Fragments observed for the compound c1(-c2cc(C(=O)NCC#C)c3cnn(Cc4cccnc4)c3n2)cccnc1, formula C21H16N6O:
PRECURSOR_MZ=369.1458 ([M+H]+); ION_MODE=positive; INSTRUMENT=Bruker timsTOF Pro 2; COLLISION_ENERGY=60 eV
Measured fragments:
Strong: 92.0499 [C6H6N+], 93.0574 [C6H7N+], 286.1087 [C17H12N5+], 208.0767
Medium: 155.0609, 182.0721, 287.1150, 259.0980, 209.0832 [C12H9N4+], 234.0779 [C13H8N5+], 181.0631, 207.0687 [C12H7N4+], 180.0566 [C11H6N3+], 80.0498 [C5H6N+], 168.0677, 195.0675 [C11H7N4+]
